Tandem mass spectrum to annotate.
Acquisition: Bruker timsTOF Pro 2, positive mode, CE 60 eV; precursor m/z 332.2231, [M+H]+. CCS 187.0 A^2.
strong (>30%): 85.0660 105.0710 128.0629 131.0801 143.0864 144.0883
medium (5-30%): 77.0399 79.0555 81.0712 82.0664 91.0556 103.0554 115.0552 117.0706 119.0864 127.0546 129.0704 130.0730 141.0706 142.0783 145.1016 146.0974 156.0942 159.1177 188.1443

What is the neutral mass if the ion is [M+H]+? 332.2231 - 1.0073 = 331.2158 Da.
Candidates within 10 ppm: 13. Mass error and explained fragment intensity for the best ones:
C20H29NO3 +3.3 ppm, 82%
C18H26FN5 -4.2 ppm, 74%
C14H30N5O2P +6.4 ppm, 69%
C15H27F2N5O -7.7 ppm, 69%
For C20H29NO3, m/z 85.0660 corresponds to C5H9O+; C18H26FN5 offers no such fragment.
Going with C20H29NO3 here - most fragments fit it, +3.3 ppm off, RDBE 7.
My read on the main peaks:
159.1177 C12H15+, loss of C8H15NO3
146.0974 C10H12N+, loss of C10H18O3
143.0864 C11H11+, loss of C9H19NO3
129.0704 C10H9+, loss of C10H21NO3
128.0629 C10H8+, loss of C10H22NO3
105.0710 C8H9+, loss of C12H21NO3
85.0660 C5H9O+, loss of C15H21NO2
81.0712 C6H9+, loss of C14H21NO3
79.0555 C6H7+, loss of C14H23NO3
Formula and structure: C20H29NO3; Cc1ccc(CC2(O)CCN(C(=O)CC3CCCCO3)CC2)cc1
